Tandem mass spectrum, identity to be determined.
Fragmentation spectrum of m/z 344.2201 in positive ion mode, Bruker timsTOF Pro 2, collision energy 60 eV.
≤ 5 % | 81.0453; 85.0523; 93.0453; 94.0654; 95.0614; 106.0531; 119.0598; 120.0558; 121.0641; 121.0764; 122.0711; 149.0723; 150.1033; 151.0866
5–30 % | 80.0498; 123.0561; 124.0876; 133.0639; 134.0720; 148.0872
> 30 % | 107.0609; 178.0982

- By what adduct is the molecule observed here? [M+H]+
- What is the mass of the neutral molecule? 343.2121
- Which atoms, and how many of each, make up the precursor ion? C17H26N7O+
- Assign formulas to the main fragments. 178.0982 C9H12N3O+; 134.0720 C7H8N3+; 107.0609 C6H7N2+
- Neutral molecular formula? C17H25N7O
- Enter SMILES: CCc1nc2n(n1)CC(NCc1cnc(N3CCOCC3)nc1)CC2
- Putative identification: 2-ethyl-N-{[2-(morpholin-4-yl)pyrimidin-5-yl]methyl}-5H,6H,7H,8H-[1,2,4]triazolo[1,5-a]pyridin-6-amine
